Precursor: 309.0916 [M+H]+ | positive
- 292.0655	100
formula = C16H18Cl2N2
fragments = 292.0655 C16H16Cl2N+
rdbe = 8
smiles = CC(N)(c1ccc(Cl)cc1)C(C)(N)c1ccc(Cl)cc1
instrument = Orbitrap ID-X
collision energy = NCE 20%
